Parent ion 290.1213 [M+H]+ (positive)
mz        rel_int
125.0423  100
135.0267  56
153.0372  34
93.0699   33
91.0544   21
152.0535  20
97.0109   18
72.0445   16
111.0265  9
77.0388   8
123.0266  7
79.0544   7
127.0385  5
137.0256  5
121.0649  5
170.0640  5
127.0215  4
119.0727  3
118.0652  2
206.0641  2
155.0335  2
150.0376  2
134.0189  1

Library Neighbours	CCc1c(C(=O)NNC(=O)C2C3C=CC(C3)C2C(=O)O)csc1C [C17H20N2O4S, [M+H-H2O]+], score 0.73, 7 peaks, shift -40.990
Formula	C16H19NO2S
Smiles	O=C(NCC1OCCc2sccc21)C1CC2C=CC1C2
Instrument	Bruker timsTOF Pro 2
Collision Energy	40 eV
Ccs	162.5
